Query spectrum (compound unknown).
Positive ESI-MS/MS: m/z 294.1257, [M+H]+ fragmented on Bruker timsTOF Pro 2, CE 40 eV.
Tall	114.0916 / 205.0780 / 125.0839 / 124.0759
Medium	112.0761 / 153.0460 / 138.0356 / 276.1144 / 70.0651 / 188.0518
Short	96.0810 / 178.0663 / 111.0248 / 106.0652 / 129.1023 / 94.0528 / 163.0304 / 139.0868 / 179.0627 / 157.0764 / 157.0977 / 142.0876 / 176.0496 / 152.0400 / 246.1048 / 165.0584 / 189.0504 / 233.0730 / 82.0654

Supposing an [M+H]+ ion, M works out to 294.1257 - 1.0073 = 293.1184 Da.
Elemental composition C14H16FN3O3 (+2.9 ppm, RDBE 8), picked from 28 formulas within 10 ppm.
Key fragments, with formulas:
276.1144 C14H15FN3O2+, loss of water (H2O)
205.0780 C11H10FN2O+, loss of C3H7NO2
153.0460 C7H6FN2O+, loss of C7H11NO2
138.0356 C7H5FNO+, loss of C7H12N2O2
125.0839 C7H11NO+, loss of C7H6FN2O2
124.0759 C7H10NO+, loss of C7H7FN2O2
114.0916 C6H12NO+, loss of C8H5FN2O2
112.0761 C6H10NO+, loss of C8H7FN2O2
70.0651 C4H8N+, loss of C10H9FN2O3
Answer: C14H16FN3O3, O=C1C(Nc2nc3cc(F)ccc3o2)CCCN1CCO
